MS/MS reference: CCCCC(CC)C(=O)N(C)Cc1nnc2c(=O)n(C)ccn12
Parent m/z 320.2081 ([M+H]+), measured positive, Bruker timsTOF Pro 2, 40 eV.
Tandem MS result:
96.056 8
98.071 2
99.118 5 C7H15+
109.040 2
124.051 3
126.067 36
151.062 100 C6H7N4O+
320.208 12 C16H26N5O2+
